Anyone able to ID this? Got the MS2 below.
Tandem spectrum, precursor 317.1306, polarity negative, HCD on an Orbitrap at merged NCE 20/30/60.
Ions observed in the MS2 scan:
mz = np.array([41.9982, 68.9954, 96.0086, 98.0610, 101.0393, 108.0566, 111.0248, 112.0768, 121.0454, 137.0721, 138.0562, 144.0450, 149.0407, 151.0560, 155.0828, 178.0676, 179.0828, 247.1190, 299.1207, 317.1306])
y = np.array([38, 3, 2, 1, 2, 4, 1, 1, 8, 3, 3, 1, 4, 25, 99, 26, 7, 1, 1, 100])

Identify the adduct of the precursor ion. [M-H]-. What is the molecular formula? C17H19FN2O3. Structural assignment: Cc1c(CNC(=O)C2CCN(C)C(=O)C2)oc2ccc(F)cc12.
